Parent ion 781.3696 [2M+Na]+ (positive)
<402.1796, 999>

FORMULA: C22H25N3O3
INSTRUMENT: Bruker timsTOF Pro 2
COLLISION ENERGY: 40 eV
CCS: 276.9
